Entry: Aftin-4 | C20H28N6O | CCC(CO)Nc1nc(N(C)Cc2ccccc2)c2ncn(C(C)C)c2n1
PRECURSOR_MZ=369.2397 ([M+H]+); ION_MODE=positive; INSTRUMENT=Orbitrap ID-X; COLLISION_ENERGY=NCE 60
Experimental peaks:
# +++ [30-100%]
91.0544 [C7H7+]; 164.0810; 205.1202 [C9H13N6+]; 247.1673 [C12H19N6+]
# ++ [5-30%]
135.0543; 136.0621 [C5H6N5+]; 163.0732; 178.1093 [C8H12N5+]; 206.1281; 219.1360 [C10H15N6+]; 245.1518 [C12H17N6+]; 255.1360 [C13H15N6+]
